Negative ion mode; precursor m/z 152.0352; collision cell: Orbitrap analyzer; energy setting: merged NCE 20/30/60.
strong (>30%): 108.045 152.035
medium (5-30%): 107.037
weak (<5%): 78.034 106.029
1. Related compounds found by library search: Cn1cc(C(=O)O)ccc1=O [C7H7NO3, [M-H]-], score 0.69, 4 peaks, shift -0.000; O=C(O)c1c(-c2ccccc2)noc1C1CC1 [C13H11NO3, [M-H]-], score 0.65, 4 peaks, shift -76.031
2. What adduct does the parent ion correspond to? [M-H]-
3. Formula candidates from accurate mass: C5H9F2NS (+0.7 ppm), C7H7NO3 (-0.8 ppm)
4. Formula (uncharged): C7H7NO3
5. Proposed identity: 5-Aminosalicylic acid
6. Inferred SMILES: Nc1ccc(O)c(C(=O)O)c1
